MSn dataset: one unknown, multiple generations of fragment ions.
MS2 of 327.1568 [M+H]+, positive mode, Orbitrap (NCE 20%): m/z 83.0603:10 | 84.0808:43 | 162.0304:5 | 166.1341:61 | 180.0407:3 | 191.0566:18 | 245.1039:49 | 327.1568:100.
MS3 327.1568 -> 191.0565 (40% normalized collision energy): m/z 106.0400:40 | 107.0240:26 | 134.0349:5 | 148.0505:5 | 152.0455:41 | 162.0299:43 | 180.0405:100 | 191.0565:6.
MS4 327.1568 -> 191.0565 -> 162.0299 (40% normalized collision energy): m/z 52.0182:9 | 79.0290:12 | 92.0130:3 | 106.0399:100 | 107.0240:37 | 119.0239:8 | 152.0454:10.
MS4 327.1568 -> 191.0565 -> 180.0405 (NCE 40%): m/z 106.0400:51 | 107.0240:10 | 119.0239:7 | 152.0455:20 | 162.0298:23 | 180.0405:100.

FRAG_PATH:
C16H19N6O2+ -(C8H12N2)-> C8H7N4O2+ -(CH3N)-> C7H4N3O2+
{"formula": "C16H18N6O2", "smiles": "Cc1cnn(C2CCN(C(=O)c3ccnc4[nH]c(=O)[nH]c34)CC2)c1"}
